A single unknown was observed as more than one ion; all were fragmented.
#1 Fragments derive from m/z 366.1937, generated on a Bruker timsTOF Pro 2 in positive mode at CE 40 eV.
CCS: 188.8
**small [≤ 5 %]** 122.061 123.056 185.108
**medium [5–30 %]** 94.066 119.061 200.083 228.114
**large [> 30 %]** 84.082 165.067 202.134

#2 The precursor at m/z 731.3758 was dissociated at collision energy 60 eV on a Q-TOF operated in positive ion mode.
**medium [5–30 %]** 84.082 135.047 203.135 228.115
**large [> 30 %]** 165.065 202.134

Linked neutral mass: 365.1864 from 366.1937 as [M+H]+, 365.1843 from 731.3758 as [2M+H]+
What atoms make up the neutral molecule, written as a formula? C20H23N5O2. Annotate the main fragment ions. from the [M+H]+ precursor, 228.114 C13H14N3O+, 202.134 C12H16N3+, 165.067 C8H9N2O2+, 119.061 C7H7N2+, 84.082 C5H10N+. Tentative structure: O=C(Nc1noc2c1CCCC2)N1CCC(n2ncc3ccccc32)CC1. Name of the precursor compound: 4-(1H-indazol-1-yl)-N-(4,5,6,7-tetrahydro-1,2-benzoxazol-3-yl)piperidine-1-carboxamide.
